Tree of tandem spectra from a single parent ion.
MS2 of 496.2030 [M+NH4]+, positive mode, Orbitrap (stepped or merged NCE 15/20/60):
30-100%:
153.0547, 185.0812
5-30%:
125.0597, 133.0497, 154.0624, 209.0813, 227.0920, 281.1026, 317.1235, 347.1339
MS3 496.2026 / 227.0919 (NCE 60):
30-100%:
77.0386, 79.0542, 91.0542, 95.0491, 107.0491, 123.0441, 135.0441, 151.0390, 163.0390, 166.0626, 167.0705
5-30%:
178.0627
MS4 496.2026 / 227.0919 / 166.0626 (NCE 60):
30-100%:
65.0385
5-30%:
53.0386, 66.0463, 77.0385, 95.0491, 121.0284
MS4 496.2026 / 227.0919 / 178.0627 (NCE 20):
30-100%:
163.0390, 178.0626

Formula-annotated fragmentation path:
C20H34NO13+, minus C9H19NO8 gives C11H15O5+, minus C2H5O2 gives C9H10O3+
C20H34NO13+, minus C9H19NO8 gives C11H15O5+, minus CH5O2 gives C10H10O3+
FORMULA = C20H30O13
CLASS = Organic oxygen compounds > Organooxygen compounds > Carbohydrates and carbohydrate conjugates
SMILES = COc1cc(OC2OC(COC3OCC(O)C(O)C3O)C(O)C(O)C2O)cc(OC)c1OC
